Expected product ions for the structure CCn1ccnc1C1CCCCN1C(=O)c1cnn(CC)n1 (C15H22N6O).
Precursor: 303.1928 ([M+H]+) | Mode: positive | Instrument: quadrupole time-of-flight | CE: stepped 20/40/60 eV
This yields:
# large (> 30 %)
124.051, 303.193
# medium (5–30 %)
96.020, 97.077, 121.077, 135.092, 163.124, 207.125, 220.120, 234.135
# small (≤ 5 %)
69.008, 81.045, 82.052, 107.061, 109.076, 119.061
